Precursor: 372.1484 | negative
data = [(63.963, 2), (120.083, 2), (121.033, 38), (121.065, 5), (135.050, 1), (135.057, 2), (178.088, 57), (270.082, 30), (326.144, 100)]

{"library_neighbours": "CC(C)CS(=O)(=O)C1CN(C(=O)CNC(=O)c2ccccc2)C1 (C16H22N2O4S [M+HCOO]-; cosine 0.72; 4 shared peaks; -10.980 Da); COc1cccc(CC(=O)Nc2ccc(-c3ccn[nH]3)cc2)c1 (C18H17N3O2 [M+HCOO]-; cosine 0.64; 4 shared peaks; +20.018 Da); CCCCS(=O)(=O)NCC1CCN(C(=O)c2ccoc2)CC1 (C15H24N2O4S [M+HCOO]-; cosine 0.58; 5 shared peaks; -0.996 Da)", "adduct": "[M+HCOO]-", "formula": "C16H25NO4S", "precursor_ion": "C17H26NO6S-", "smiles": "Cc1cccc(C)c1OCC(=O)NCCS(=O)(=O)C(C)(C)C", "name": "2-(2,6-dimethylphenoxy)-N-[2-(2-methylpropane-2-sulfonyl)ethyl]acetamide", "instrument": "Bruker timsTOF Pro 2", "collision_energy": "stepped 20/40/60 eV", "ccs": "190.5"}
